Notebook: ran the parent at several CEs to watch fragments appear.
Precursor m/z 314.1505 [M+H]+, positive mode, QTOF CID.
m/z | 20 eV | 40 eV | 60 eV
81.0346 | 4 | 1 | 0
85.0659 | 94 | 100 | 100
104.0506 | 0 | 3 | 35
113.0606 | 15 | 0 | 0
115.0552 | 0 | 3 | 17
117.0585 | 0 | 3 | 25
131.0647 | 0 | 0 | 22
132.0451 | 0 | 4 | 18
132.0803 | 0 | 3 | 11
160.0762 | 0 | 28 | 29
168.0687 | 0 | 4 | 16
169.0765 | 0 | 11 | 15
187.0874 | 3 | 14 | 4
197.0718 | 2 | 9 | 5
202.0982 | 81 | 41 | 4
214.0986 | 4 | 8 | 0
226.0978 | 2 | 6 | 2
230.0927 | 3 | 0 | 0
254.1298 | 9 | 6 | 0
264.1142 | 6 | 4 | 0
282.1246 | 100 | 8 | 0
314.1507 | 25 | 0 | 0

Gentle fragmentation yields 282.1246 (C16H16N3O2+) as the main ion, while stronger fragmentation makes 85.0659 (C5H9O+) the main ion.
Which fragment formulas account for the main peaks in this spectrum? 282.1246 C16H16N3O2+, 202.0982 C11H12N3O+, 187.0874 C11H11N2O+, 169.0765 C11H9N2+, 168.0687 C11H8N2+, 160.0762 C10H10NO+, 132.0803 C9H10N+, 132.0451 C8H6NO+
Formula: C17H19N3O3
Structure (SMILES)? COC1(c2nc(-c3cccc(N4CCCC4=O)c3)no2)CCC1
